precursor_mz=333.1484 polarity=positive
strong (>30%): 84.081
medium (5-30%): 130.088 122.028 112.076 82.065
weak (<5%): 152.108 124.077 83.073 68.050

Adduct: [M+H]+
Candidate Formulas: C14H24N2O5S (+1.6 ppm), C15H20N6OS (-2.4 ppm), C12H26FO7P (+3.3 ppm); 58 CHNOPSFCl formulas within 10 ppm
Formula: C14H24N2O5S
Fragments: 130.088 C6H12NO2+, 122.028 C3H8NO2S+, 112.076 C6H10NO+, 84.081 C5H10N+, 82.065 C5H8N+
Diagnostic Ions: 84.081 = tetrahydropyridinium (piperidine type)
Smiles: CCS(=O)(=O)N1CCC(C(=O)N2CCCC(C(=O)O)C2)CC1
Instrument: Bruker timsTOF Pro 2
Collision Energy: 60 eV
Ccs: 171.1
